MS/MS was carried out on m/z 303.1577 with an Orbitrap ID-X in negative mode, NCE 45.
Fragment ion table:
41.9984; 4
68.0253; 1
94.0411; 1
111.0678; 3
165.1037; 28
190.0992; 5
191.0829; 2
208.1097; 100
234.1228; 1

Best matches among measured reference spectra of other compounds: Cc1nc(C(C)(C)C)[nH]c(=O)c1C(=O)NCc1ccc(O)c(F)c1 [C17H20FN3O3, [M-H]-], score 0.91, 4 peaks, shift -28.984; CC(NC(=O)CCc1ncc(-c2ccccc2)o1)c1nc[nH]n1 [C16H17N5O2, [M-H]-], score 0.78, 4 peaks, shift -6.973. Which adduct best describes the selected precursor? [M-H]-. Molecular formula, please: C14H20N6O2. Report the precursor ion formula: C14H19N6O2-. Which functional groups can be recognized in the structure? amide, pyrimidine. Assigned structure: Cc1nc(C(C)(C)C)[nH]c(=O)c1C(=O)NC(C)c1ncn[nH]1.
